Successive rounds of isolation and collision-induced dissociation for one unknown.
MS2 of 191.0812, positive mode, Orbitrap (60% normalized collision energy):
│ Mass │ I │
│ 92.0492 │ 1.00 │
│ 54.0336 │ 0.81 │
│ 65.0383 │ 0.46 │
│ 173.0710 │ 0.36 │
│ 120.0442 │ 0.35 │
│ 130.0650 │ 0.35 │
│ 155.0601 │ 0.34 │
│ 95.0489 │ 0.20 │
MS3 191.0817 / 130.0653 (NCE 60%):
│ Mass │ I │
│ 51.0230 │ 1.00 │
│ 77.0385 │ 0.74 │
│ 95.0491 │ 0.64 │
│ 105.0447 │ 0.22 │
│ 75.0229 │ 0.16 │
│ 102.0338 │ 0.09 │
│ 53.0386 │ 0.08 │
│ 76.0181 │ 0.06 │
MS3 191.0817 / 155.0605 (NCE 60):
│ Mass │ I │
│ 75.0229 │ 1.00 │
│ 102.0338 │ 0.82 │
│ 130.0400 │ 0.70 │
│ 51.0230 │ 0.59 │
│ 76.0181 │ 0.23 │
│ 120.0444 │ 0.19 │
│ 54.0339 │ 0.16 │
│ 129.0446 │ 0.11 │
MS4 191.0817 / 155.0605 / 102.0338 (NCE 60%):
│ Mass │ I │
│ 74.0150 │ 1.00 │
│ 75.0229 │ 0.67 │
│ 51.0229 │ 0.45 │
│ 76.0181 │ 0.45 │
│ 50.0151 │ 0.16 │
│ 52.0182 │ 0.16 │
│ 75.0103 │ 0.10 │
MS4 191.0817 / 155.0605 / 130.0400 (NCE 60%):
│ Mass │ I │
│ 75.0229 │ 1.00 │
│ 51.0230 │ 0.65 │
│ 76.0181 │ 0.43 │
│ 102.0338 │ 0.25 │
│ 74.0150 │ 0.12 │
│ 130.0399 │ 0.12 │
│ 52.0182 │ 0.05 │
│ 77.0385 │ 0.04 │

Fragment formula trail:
C10H11N2O2+, minus CH3NO2 gives C9H8N+
C10H11N2O2+, minus H4O2 gives C10H7N2+, minus C3H3N gives C7H4N+
Q: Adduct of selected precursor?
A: [M+H]+
Q: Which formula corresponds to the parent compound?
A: C10H10N2O2
Q: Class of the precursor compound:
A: Organoheterocyclic compounds > Diazanaphthalenes > Benzodiazines
Q: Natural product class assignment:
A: Alkaloids / Anthranilic acid alkaloids / Quinazoline alkaloids
Q: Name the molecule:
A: Chrysogine
Q: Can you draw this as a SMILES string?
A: CC(O)c1nc(=O)c2ccccc2[nH]1
Q: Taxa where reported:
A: Penicillium chrysogenum, Gibberella pulicaris, Fusarium roseum
